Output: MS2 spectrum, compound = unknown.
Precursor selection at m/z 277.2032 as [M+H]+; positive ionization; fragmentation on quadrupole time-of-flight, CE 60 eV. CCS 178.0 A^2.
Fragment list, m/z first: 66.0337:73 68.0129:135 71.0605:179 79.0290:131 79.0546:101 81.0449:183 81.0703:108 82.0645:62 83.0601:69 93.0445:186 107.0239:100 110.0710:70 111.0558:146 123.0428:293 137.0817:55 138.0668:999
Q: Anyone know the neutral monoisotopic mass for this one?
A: 276.1950
Q: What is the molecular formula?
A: C15H24N4O
Q: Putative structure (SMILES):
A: Cc1nn(C)c(N)c1C(=O)NC1CC1C1CCCCC1
